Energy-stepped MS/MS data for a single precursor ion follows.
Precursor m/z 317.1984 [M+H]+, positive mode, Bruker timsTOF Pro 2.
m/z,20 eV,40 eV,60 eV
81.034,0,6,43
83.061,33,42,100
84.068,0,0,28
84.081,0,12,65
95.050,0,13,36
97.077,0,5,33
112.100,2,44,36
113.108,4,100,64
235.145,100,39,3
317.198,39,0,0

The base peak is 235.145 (C13H19N2O2+) when the collision energy is low and 83.061 (C4H7N2+) when it is high.
{"fragments": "235.145 C13H19N2O2+, 113.108 C6H13N2+, 112.100 C6H12N2+, 97.077 C5H9N2+, 95.050 C6H7O+, 84.081 C5H10N+, 84.068 C4H8N2+, 83.061 C4H7N2+", "formula": "C17H24N4O2", "smiles": "CCN1CCN(C(=O)CCc2ccoc2)CC1c1nccn1C", "name": "1-[4-ethyl-3-(1-methyl-1H-imidazol-2-yl)piperazin-1-yl]-3-(furan-3-yl)propan-1-one"}
